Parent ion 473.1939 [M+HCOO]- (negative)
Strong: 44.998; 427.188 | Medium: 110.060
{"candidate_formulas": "C24H24N6O2 (-0.9 ppm), C13H26F2N8O6 (+3.2 ppm), C15H32N4O8S (+3.8 ppm); 69 CHNOPSFCl formulas within 5 ppm", "formula": "C24H24N6O2", "neutral_losses": "CH2O2 (formic acid from the adduct) to 427.188", "smiles": "Cc1ccc(CNC(=O)CCc2nnc3c4cc(-c5ccc(C)c(C)c5)nn4ccn23)o1", "instrument": "Orbitrap ID-X", "collision_energy": "20% (normalized)"}
